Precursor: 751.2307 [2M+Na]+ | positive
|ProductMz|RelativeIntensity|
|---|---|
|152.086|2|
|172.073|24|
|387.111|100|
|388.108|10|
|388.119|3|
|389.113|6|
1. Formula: C16H20N4O4S
2. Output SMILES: N(c1nn(C(C)C)cc1C#N)S(=O)(=O)c1cc(OC)c(OC)cc1C
3. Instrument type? Bruker timsTOF Pro 2
4. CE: 60 eV
5. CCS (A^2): 269.0
